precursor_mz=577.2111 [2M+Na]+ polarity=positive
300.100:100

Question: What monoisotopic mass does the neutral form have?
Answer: 277.1103
Question: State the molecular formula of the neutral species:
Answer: C18H15NO2
Question: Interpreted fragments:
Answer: 300.100 C18H15NNaO2+
Question: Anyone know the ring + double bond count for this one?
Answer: 12
Question: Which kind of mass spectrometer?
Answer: Bruker timsTOF Pro 2
Question: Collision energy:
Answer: 20 eV
Question: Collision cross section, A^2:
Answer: 237.1
